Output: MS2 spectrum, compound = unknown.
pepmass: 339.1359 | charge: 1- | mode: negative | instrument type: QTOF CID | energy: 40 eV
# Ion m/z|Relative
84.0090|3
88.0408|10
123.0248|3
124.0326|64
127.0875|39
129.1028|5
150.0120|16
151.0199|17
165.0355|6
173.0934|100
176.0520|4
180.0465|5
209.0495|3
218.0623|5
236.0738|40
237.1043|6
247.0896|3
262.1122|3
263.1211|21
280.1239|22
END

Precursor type [M-H]-; M(neutral) = 339.1359 + 1.0073 = 340.1432 Da.
Accurate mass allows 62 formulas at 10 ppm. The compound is C16H21FN2O5 (-0.8 ppm, 7 rings plus double bonds).
Fragment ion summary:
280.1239 C14H17FN2O3-, loss of C2H3O2
263.1211 C14H16FN2O2-, loss of C2H4O3
236.0738 C12H11FNO3-, loss of C4H9NO2
173.0934 C7H13N2O3-, loss of C9H7FO2
151.0199 C8H4FO2-, loss of C8H16N2O3
150.0120 C8H3FO2-, loss of C8H17N2O3
127.0875 C6H11N2O-, loss of C10H9FO4
124.0326 C7H5FO-, loss of C9H15N2O4
88.0408 C3H6NO2-, loss of C13H14FNO3
Result: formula C16H21FN2O5, SMILES c1cc(CC(=O)N2CC(O)C(N(C)CC(=O)O)C2)cc(F)c1OC
